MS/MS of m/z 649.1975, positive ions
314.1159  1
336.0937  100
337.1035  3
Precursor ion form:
[2M+Na]+
Candidate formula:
C14H14F3N3O2
Double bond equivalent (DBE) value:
8
MS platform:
Bruker timsTOF Pro 2
Which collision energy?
40 eV
Collision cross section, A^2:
231.6
